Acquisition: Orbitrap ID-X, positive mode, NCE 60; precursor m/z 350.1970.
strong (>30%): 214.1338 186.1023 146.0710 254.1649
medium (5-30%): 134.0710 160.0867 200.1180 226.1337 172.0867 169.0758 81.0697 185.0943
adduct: [M+H]+
candidate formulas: C20H23N5O (-1.5 ppm), C15H23F4N5 (+2.2 ppm), C19H27NO5 (+2.3 ppm), C9H25F2N7O5 (+3.4 ppm), C14H28ClN5O3 (+4.7 ppm); 14 CHNOPSFCl formulas within 5 ppm
formula: C20H23N5O
fragments: 214.1338 C13H16N3+; 200.1180 C12H14N3+; 186.1023 C11H12N3+; 172.0867 C10H10N3+; 169.0758 C11H9N2+; 160.0867 C9H10N3+; 146.0710 C8H8N3+; 134.0710 C7H8N3+
smiles: c1ccc2[nH]c(N3CCC(COc4ccc(C5CC5)nn4)CC3)nc2c1
